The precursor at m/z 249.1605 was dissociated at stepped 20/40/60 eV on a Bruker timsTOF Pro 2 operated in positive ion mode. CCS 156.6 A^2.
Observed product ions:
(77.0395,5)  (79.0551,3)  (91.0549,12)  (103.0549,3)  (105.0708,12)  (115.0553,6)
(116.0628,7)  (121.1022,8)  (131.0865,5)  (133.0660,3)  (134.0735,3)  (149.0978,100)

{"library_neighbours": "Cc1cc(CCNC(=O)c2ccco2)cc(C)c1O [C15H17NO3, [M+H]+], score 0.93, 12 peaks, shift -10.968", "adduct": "[M+H]+", "neutral_mass": "248.1525", "candidate_formulas": "C11H21FN2O3 (-1.6 ppm), C14H20N2O2 (+3.0 ppm), C12H25O3P (-3.7 ppm), C9H21ClN6 (+6.5 ppm), C7H17FN8O (+9.2 ppm); 7 CHNOPSFCl formulas within 10 ppm", "formula": "C14H20N2O2", "fragments": "149.0978 C10H13O+, 131.0865 C10H11+, 121.1022 C9H13+, 116.0628 C9H8+, 115.0553 C9H7+, 105.0708 C8H9+, 91.0549 C7H7+, 77.0395 C6H5+", "diagnostic_ions": "91.0549 = benzyl/tropylium, 77.0395 = phenyl", "smiles": "C(CNC(=O)NCC=C)c1cc(C)c(O)c(C)c1"}
